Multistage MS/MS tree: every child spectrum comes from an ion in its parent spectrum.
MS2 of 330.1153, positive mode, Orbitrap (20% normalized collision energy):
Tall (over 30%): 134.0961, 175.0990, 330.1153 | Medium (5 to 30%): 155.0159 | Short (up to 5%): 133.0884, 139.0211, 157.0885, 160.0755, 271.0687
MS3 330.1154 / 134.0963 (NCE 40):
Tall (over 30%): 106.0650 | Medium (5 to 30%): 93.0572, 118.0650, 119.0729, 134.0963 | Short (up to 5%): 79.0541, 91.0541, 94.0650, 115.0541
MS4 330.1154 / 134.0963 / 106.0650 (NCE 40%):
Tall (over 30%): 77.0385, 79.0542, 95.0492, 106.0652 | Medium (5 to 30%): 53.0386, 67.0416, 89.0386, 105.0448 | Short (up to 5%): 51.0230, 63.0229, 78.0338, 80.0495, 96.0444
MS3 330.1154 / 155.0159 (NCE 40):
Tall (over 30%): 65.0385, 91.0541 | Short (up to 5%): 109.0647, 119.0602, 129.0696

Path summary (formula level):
C18H20NO3S+, minus C9H8O3S gives C9H12N+, minus C2H4 gives C7H8N+
C18H20NO3S+, minus C11H13NO gives C7H7O2S+
{"adduct": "[M+H]+", "formula": "C18H19NO3S", "smiles": "Cc1ccc(S(=O)(=O)CC(=O)N2c3ccccc3CC2C)cc1"}
